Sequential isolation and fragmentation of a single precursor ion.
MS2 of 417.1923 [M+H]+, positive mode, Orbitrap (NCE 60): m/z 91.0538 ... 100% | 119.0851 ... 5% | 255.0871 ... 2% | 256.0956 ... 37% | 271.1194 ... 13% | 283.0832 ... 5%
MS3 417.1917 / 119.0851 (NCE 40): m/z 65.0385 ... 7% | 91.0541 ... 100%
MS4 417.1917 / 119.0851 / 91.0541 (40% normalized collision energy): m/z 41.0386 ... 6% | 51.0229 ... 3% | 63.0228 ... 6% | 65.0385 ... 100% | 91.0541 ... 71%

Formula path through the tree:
C24H25N4O3+, minus C15H14N4O3 gives C9H11+, minus C2H4 gives C7H7+
Top-ranked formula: C24H24N4O3. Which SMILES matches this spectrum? CCC(C(=O)Nc1cc(-c2cn3nc(OC)ccc3n2)ccc1OC)c1ccccc1.
